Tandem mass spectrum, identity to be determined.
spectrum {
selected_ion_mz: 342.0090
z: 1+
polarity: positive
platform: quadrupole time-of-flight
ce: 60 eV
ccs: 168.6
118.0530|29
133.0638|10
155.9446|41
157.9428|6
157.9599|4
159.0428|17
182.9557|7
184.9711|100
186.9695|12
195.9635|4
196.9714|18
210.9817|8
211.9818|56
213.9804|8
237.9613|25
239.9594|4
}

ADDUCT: [M+H]+
PRECURSOR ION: C12H13BrN3O4+
FORMULA: C12H12BrN3O4
SMILES: COC(C)(C(=O)O)C(=O)Nc1cnc2cc(Br)ccn12
